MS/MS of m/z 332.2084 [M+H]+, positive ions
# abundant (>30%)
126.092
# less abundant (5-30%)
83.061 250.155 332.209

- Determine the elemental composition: C17H25N5O2
- Predicted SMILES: CCN1CCOC(CNC(=O)Cc2ccc[nH]2)C1c1nccn1C
- So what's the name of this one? N-{[(2S,3S)-4-ethyl-3-(1-methyl-1H-imidazol-2-yl)morpholin-2-yl]methyl}-2-(1H-pyrrol-2-yl)acetamide
- Instrument: Bruker timsTOF Pro 2
- Energy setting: 20 eV
- CCS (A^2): 175.9
